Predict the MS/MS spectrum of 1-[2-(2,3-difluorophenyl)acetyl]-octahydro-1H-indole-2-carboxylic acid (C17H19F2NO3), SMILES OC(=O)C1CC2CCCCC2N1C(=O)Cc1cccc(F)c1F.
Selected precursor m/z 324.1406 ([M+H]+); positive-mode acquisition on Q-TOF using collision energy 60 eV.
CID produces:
{77.0389, 2.6}, {79.0546, 10.0}, {81.0703, 22.0}, {82.0655, 3.0}, {91.0552, 2.8}, {101.0198, 6.7}, {107.0295, 6.2}, {107.0855, 5.3}, {124.1126, 38.4}, {127.0361, 100.0}
Ion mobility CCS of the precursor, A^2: 170.8
